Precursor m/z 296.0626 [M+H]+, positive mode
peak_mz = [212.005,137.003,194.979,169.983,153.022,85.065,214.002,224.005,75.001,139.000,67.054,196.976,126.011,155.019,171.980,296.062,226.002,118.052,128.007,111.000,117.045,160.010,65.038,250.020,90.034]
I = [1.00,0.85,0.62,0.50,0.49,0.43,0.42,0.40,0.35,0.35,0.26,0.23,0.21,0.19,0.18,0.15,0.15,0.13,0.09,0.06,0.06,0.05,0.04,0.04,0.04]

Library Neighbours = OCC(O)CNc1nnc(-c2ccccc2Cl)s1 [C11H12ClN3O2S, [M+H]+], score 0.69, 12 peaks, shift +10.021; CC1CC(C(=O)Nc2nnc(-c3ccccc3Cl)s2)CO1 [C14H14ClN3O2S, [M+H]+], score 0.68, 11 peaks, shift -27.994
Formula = C13H14ClN3OS
Fragments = 224.005 C9H7ClN3S+, 212.005 C8H7ClN3S+, 194.979 C8H4ClN2S+, 85.065 C5H9O+, 67.054 C5H7+
Groups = benzene ring, aryl chloride
Smiles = C1CCC(CNc2nnc(-c3ccccc3Cl)s2)O1
Instrument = Bruker timsTOF Pro 2
Collision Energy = 40 eV
Ccs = 164.7
